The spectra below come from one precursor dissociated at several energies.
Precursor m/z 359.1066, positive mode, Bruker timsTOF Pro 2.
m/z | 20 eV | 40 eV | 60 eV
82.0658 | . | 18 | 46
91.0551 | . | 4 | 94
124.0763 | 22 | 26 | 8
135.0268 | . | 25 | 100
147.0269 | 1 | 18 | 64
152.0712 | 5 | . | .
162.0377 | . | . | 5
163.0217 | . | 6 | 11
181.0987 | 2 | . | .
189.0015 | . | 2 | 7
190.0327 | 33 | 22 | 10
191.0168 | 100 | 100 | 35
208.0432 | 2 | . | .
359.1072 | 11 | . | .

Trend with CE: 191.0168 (C10H7O2S+) dominant early, 135.0268 (C8H7S+) dominant late.
Q: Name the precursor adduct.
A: [M+H]+
Q: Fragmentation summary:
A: 191.0168 C10H7O2S+, 190.0327 C10H8NOS+, 163.0217 C9H7OS+, 147.0269 C9H7S+, 135.0268 C8H7S+, 124.0763 C7H10NO+, 82.0658 C5H8N+
Q: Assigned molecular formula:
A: C18H18N2O4S
Q: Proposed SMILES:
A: Cc1noc(C)c1C(C)C(=O)NCc1c(C(=O)O)sc2ccccc12
